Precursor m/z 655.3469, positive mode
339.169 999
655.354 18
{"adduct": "[2M+Na]+", "formula": "C18H24N2O3", "fragments": "339.169 C18H24N2NaO3+", "rdbe": "8", "instrument": "Bruker timsTOF Pro 2", "collision_energy": "20 eV", "ccs": "254.4"}
